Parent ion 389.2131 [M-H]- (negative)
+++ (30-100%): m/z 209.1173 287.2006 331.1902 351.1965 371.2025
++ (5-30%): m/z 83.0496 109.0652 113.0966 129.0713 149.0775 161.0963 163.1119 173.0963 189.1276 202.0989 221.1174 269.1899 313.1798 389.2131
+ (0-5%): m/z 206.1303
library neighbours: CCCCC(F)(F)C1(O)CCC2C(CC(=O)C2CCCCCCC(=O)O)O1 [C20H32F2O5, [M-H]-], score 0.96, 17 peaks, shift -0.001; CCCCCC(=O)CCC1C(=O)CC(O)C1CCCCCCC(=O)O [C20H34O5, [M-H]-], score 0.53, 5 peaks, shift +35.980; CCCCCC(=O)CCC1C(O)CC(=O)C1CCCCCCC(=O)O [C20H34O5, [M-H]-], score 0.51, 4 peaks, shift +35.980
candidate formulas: C16H31FN6O2S (-2.4 ppm), C20H32F2O5 (-3.6 ppm), C17H35N4O2PS (-3.7 ppm), C20H31N4O2P (+4.9 ppm); 29 CHNOPSFCl formulas within 5 ppm
formula: C20H32F2O5
class: Fatty Acyls / Eicosanoids
smiles: C(CCCCC(=O)O)CC1C(=O)CC(O)C1CCC(=O)C(F)(F)CCCC
name: Prostan-1-oic acid, 16,16-difluoro-11-hydroxy-9,15-dioxo-, (11alpha)-
instrument: Orbitrap ID-X
collision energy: NCE 20/30/60 merged
